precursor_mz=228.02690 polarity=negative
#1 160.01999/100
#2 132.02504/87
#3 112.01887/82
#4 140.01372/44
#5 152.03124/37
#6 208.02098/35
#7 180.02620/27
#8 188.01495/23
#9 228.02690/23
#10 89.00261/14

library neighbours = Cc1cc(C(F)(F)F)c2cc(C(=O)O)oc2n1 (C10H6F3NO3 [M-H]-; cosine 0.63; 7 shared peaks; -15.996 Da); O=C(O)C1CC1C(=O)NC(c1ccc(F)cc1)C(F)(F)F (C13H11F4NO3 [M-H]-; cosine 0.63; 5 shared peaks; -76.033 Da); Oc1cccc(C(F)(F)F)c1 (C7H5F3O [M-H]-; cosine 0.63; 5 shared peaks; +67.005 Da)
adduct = [M-H]-
formula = C10H6F3NO2
fragments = 208.02098 C10H4F2NO2-; 188.01495 C10H3FNO2-; 180.02620 C9H4F2NO-; 160.01999 C9H3FNO-; 140.01372 C9H2NO-; 112.01887 C8H2N-
class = Coumarins and derivatives
smiles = Nc1ccc2c(C(F)(F)F)cc(=O)oc2c1
instrument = Orbitrap ID-X
collision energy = 60% (normalized)
